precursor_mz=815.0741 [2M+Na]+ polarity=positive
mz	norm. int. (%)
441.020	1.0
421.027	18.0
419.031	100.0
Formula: C17H14F2N2O3S2
Instrument: Bruker timsTOF Pro 2
Collision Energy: 60 eV
Ccs: 263.1
